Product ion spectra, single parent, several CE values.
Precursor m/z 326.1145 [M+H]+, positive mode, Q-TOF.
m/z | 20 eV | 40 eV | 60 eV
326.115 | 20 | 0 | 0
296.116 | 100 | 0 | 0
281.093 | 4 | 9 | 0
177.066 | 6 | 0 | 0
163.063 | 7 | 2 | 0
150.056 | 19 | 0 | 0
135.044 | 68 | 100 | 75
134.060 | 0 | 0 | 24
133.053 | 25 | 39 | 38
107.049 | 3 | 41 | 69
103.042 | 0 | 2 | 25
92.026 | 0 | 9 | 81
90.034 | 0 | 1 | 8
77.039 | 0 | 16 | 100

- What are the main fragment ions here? 150.056 C8H8NO2+; 135.044 C8H7O2+; 134.060 C8H8NO+; 133.053 C8H7NO+; 107.049 C7H7O+; 103.042 C7H5N+; 77.039 C6H5+
- From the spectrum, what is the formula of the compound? C17H15N3O4
- Molecular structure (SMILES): COc1ccc(-c2nonc2NC(=O)c2cccc(OC)c2)cc1
